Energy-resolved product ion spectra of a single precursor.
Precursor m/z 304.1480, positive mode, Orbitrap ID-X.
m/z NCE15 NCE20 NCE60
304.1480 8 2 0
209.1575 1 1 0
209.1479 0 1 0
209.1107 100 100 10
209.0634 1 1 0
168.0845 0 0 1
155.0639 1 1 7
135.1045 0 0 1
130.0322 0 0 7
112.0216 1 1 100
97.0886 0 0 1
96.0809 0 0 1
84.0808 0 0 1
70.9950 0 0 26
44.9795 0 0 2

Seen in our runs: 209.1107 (C11H17N2S+) tops the low-energy scan, 112.0216 (C5H6NS+) tops the high-energy scan.
Precursor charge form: [M+H]+. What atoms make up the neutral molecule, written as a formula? C16H21N3OS. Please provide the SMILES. Cc1nc(CN2CCCC(COc3ccncc3)C2)cs1.
